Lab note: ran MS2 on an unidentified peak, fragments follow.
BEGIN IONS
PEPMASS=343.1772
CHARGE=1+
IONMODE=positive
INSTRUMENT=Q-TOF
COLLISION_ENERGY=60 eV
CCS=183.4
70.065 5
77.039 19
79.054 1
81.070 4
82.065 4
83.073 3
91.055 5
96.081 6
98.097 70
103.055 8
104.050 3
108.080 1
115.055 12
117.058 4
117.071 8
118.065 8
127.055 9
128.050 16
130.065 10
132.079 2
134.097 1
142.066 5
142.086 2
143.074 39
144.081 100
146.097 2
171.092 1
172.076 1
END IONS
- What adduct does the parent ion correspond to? [M+H]+
- State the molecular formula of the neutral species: C18H22N4O3
- Connectivity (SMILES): Cc1c(CC(=O)N2CCCC(C)(C(=O)O)C2)nnn1-c1ccccc1
